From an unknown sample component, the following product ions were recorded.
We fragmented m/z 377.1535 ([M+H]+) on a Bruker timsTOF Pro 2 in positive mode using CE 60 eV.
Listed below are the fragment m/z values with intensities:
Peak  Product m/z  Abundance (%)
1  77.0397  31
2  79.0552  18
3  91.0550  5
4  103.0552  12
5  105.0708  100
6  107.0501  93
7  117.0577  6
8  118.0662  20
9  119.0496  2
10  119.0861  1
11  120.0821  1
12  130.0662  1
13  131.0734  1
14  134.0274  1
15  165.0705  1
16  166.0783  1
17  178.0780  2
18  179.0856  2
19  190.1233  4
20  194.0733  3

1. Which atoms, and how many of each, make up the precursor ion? C19H25N2O4S+
2. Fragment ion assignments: 118.0662 C8H8N+, 107.0501 C7H7O+, 105.0708 C8H9+, 79.0552 C6H7+, 77.0397 C6H5+
3. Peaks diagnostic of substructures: 91.0550 = benzyl/tropylium; 77.0397 = phenyl
4. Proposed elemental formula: C19H24N2O4S
5. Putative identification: 3-{[({2-[(morpholine-4-sulfonyl)methyl]phenyl}methyl)amino]methyl}phenol
6. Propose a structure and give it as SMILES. O=S(=O)(Cc1ccccc1CNCc1cccc(O)c1)N1CCOCC1
